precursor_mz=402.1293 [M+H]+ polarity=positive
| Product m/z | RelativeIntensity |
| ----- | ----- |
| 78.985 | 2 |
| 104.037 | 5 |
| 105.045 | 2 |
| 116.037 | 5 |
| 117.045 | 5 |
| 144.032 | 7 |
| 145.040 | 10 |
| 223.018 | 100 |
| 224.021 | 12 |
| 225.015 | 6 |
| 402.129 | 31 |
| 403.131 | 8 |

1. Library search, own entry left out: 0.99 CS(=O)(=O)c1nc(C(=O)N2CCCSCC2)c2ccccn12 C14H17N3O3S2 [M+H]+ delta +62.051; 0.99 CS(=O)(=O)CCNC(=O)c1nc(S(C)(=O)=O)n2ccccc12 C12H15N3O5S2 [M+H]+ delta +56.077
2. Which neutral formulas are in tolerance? C20H20FN3O3S (+2.7 ppm), C16H19N9S2 (+3.8 ppm), C11H23F4N3O6S (-5.8 ppm); 154 CHNOPSFCl formulas within 10 ppm
3. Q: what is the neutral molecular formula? C20H20FN3O3S
4. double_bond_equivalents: 12
5. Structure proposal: CS(=O)(=O)c1nc(C(=O)N2CCCC2Cc2cccc(F)c2)c2ccccn12
6. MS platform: Bruker timsTOF Pro 2
7. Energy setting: 20/40/60 eV combined
8. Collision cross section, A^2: 187.7
